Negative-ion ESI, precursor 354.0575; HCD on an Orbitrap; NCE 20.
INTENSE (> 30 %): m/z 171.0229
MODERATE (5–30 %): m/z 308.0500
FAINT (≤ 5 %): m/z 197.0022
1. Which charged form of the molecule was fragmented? [M+HCOO]-
2. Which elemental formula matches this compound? C13H12FN3O3S
3. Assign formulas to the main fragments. 308.0500 C13H11FN3O3S-; 171.0229 C6H7N2O2S-
4. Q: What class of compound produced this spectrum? Benzene and substituted derivatives / Benzenesulfonamides
5. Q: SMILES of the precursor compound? NS(=O)(=O)c1ccc(NC(=O)Nc2ccc(F)cc2)cc1
